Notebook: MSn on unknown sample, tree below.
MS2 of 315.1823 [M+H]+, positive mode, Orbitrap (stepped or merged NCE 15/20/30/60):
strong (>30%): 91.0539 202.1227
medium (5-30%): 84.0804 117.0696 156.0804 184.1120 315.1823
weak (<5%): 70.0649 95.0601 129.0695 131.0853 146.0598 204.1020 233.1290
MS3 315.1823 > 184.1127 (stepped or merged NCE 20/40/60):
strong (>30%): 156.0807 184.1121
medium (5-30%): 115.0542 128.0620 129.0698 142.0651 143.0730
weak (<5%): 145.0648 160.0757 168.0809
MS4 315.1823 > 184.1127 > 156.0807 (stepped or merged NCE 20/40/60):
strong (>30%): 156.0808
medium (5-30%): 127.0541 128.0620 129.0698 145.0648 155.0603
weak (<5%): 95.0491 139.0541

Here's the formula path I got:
C17H23N4O2+ -(C4H9N3O2)-> C13H14N+ -(C2H4)-> C11H10N+
1. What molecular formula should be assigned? C17H22N4O2
2. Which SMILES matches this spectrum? Cc1noc(CNC(=O)N2CCCCC2Cc2ccccc2)n1
